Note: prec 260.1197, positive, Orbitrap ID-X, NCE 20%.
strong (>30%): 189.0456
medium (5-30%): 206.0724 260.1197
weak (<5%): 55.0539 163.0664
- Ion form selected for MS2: [M+H]+
- Exact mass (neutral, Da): 259.1121
- Identify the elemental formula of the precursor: C14H15FN3O+
- Which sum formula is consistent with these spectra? C14H14FN3O
- Canonical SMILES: C(NC(=O)c1cc(-c2ccn[nH]2)ccc1F)C1CC1
